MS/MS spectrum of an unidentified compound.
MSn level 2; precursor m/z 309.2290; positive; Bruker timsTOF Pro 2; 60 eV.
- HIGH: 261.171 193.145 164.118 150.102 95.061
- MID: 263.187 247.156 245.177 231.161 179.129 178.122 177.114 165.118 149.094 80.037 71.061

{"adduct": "[M+H]+", "neutral_mass": "308.2212", "precursor_ion": "C16H29N4O2+", "fragments": "261.171 C14H21N4O+; 245.177 C14H21N4+; 231.161 C13H19N4+; 193.145 C10H17N4+; 179.129 C9H15N4+; 177.114 C9H13N4+; 164.118 C9H14N3+; 150.102 C8H12N3+", "formula": "C16H28N4O2", "rdbe": "5", "groups": "alcohol; methoxy; piperidine; pyrimidine", "smiles": "c1c(C(C)C)nc(N(C)C)nc1N1CCC(CO)(OC)CC1"}
